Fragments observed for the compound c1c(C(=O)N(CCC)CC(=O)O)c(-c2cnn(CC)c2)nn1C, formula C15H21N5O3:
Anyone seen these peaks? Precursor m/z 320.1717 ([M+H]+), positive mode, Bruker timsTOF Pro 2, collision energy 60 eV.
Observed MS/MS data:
92.0496,8[C6H6N+] 93.0449,10[C5H5N2+] 105.0447,12 106.0404,18 119.0606,10 120.0559,33 130.0402,6[C7H4N3+] 133.0758,8 134.0352,24[C6H4N3O+] 134.0715,44[C7H8N3+] 148.0511,80[C7H6N3O+] 157.0513,27[C8H5N4+] 162.0661,20[C8H8N3O+] 175.0619,100[C8H7N4O+] 203.0933,19[C10H11N4O+]
